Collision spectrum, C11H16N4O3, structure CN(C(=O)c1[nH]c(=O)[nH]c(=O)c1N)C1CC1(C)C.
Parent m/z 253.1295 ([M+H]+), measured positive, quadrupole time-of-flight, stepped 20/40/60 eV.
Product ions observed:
83.0244	6	C3H3N2O+
100.1126	64	C6H14N+
126.0301	56	C4H4N3O2+
135.0194	7
140.0458	6	C5H6N3O2+
152.0466	10	C6H6N3O2+
154.0256	100	C5H4N3O3+
163.0142	6	C7H3N2O3+
168.0411	5	C6H6N3O3+
180.0415	23	C7H6N3O3+
185.0680	14	C6H9N4O3+
194.0575	5	C8H8N3O3+
197.0680	53	C7H9N4O3+
222.0882	9	C10H12N3O3+
236.1039	8	C11H14N3O3+
253.1300	28	C11H17N4O3+
